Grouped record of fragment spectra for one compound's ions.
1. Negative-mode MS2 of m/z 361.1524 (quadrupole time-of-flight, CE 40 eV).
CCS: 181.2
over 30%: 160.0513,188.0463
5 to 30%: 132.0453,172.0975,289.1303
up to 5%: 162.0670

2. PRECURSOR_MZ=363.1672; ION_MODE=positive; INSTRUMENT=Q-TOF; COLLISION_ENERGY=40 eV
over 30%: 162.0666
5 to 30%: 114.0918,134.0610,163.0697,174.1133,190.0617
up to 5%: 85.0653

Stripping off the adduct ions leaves 362.1597 from 361.1524 as [M-H]-, 362.1599 from 363.1672 as [M+H]+.
{"formula": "C17H22N4O5", "fragments": "from the [M-H]- precursor, 289.1303 C14H17N4O3-; 188.0463 C9H6N3O2-; 172.0975 C8H14NO3-; 160.0513 C8H6N3O-; 132.0453 C8H6NO-", "smiles": "C(C1CCCO1)N(CCC(=O)O)C(=O)Cc1c(C)[nH]c2ccnn2c1=O"}
